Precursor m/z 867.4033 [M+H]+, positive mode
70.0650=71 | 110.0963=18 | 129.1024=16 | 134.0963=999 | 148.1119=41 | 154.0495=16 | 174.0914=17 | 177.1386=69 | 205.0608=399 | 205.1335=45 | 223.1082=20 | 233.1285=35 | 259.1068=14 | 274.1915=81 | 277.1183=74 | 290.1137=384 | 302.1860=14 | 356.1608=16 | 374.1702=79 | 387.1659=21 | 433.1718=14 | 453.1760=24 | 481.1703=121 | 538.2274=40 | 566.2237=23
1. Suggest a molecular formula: C45H54N8O10
2. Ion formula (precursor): C45H55N8O10+
3. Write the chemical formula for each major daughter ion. 134.0963 C9H12N+; 70.0650 C4H8N+
4. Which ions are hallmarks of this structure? 70.0650 = pyrrolinium (proline/pyrrolidine immonium)
5. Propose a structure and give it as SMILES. CCC1NC(=O)C(NC(=O)c2ncccc2O)C(C)OC(=O)C(c2ccccc2)NC(=O)C2CC(=O)CCN2C(=O)C(Cc2ccc(N(C)C)cc2)N(C)C(=O)C2CCCN2C1=O
6. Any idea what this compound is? Pristinamycin IA
7. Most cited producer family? Streptomycetaceae
8. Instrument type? Orbitrap ID-X
9. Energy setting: 30% (normalized)
